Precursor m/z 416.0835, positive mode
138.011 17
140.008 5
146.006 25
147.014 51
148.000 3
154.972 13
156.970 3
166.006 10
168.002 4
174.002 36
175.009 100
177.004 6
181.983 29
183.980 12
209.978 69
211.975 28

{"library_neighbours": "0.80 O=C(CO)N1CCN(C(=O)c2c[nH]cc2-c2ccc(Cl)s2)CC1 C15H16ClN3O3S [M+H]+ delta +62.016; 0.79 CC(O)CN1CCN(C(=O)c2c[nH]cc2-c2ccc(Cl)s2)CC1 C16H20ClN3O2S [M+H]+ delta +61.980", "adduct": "[M+H]+", "formula": "C20H18ClN3O3S", "precursor_ion": "C20H19ClN3O3S+", "fragments": "209.978 C9H5ClNOS+, 181.983 C8H5ClNS+, 174.002 C9H4NOS+, 147.014 C8H5NS+, 146.006 C8H4NS+", "smiles": "O=C(Oc1ccccc1)N1CCN(C(=O)c2c[nH]cc2-c2ccc(Cl)s2)CC1", "instrument": "Bruker timsTOF Pro 2", "collision_energy": "60 eV", "ccs": "201.7"}
